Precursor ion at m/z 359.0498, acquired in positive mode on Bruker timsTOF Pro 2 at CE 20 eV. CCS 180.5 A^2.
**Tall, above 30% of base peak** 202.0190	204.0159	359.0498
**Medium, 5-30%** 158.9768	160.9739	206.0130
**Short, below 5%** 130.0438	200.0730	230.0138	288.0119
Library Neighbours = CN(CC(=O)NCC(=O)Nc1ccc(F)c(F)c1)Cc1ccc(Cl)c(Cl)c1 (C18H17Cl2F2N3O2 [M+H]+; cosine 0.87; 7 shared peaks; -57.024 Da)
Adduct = [M+H]+
Candidate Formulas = C7H15ClF4N6S2 (+0.3 ppm), C14H16Cl2N4OS (+0.9 ppm), C13H20Cl2O5S (+4.7 ppm), C10H8F2N8O3S (+4.8 ppm); 158 CHNOPSFCl formulas within 10 ppm
Formula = C14H16Cl2N4OS
Fragments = 202.0190 C9H10Cl2N+, 158.9768 C7H5Cl2+, 130.0438 C4H8N3S+
Smiles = CCc1nnc(NC(=O)CN(C)Cc2ccc(Cl)cc2Cl)s1
